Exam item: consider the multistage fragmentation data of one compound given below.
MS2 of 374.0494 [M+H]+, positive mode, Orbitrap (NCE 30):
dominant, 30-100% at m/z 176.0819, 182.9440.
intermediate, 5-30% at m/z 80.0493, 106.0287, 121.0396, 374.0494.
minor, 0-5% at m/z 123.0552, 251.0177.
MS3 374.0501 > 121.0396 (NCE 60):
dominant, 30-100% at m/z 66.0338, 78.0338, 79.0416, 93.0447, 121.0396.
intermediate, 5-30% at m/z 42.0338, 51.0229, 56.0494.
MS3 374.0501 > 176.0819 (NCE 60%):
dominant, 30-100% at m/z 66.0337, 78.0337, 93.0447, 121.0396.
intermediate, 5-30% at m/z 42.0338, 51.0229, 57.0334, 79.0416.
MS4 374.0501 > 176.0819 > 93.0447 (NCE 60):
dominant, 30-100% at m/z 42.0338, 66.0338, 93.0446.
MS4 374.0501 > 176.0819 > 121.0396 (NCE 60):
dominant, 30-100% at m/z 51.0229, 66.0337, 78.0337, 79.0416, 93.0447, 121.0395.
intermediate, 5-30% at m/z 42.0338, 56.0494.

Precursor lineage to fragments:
C17H17BrN3O2+ -(C11H12BrNO)-> C6H5N2O+
C17H17BrN3O2+ -(C8H7BrO)-> C9H10N3O+ -(C4H5NO)-> C5H5N2+
C17H17BrN3O2+ -(C8H7BrO)-> C9H10N3O+ -(C3H5N)-> C6H5N2O+
What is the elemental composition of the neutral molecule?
C17H16BrN3O2
Structure, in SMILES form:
CCC1=NN(C(=O)c2ccncc2)C(O)(c2ccc(Br)cc2)C1
